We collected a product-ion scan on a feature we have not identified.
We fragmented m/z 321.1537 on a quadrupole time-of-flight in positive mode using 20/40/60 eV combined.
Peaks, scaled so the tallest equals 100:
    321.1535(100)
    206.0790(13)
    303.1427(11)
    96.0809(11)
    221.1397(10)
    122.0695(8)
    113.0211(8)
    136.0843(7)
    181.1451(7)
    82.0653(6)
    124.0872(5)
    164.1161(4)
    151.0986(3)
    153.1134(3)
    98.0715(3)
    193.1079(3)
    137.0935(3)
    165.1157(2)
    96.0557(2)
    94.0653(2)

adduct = [M+H]+
neutral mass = 320.1460
precursor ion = C13H20F3N4O2+
fragments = 303.1427 C13H18F3N4O+, 206.0790 C9H11F3NO+, 96.0809 C6H10N+
neutral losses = H2O (water) to 303.1427
formula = C13H19F3N4O2
rdbe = 5
groups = amide; piperidine; trifluoromethyl
smiles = CCn1cnnc1C1CCN(C(=O)COCC(F)(F)F)CC1
